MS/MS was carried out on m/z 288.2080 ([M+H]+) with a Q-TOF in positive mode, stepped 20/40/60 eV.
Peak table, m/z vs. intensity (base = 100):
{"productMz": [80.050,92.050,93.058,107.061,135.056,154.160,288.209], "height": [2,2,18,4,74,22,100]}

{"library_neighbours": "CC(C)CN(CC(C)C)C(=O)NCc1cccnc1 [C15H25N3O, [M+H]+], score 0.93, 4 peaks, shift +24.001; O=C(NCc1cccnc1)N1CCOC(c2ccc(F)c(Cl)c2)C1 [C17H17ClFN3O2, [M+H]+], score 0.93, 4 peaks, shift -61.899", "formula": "C17H25N3O", "precursor_ion": "C17H26N3O+", "fragments": "154.160 C10H20N+; 135.056 C7H7N2O+; 93.058 C6H7N+", "rdbe": "7", "smiles": "O=C(NCc1ccncc1)N1CCC2(CCCCC2)CC1"}
